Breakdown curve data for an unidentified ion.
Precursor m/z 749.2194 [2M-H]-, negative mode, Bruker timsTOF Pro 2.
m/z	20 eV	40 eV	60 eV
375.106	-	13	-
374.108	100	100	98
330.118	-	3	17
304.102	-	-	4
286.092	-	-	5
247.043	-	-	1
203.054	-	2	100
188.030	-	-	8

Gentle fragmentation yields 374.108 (C19H20NO5S-) as the main ion, while stronger fragmentation makes 203.054 (C12H11OS-) the main ion.
Question: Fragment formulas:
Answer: 374.108 C19H20NO5S-, 330.118 C18H20NO3S-, 203.054 C12H11OS-
Question: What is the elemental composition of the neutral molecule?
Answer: C19H21NO5S
Question: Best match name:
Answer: rac-(2R,6S)-4-[4-(4-methoxyphenyl)-5-methylthiophene-2-carbonyl]-6-methylmorpholine-2-carboxylic acid
Question: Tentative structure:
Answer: COc1ccc(-c2cc(C(=O)N3CC(C)OC(C(=O)O)C3)sc2C)cc1
